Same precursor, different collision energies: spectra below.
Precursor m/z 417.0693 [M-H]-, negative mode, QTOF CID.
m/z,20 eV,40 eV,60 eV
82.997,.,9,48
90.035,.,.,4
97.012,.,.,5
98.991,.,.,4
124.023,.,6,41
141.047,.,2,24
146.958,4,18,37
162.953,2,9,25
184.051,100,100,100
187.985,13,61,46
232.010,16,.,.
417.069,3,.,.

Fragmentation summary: 232.010 C8H10NO3S2-; 187.985 C6H6NO2S2-; 184.051 C10H6N3O-; 146.958 C4H3O2S2-; 141.047 C9H5N2-; 82.997 C4H3S-. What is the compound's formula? C18H18N4O4S2. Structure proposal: O=C(Nc1cccc(-c2ccn[nH]2)c1)c1sccc1S(=O)(=O)N1CCOCC1.
